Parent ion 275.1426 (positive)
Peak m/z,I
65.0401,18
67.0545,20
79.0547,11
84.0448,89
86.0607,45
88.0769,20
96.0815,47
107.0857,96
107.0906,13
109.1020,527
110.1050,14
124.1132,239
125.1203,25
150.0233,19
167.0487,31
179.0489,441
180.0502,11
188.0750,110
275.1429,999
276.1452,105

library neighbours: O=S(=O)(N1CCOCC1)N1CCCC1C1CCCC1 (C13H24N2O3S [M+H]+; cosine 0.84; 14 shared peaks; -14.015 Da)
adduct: [M+H]+
candidate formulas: C10H16F2N6O (-0.2 ppm), C12H22N2O3S (+0.8 ppm), C20H18O (-1.6 ppm), C14H23ClO3 (+6.4 ppm); 19 CHNOPSFCl formulas within 10 ppm
formula: C12H22N2O3S
smiles: O=S(=O)(N1CCOCC1)N1CCCC2CCCC21
instrument: Bruker timsTOF Pro 2
collision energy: 20 eV
ccs: 157.5
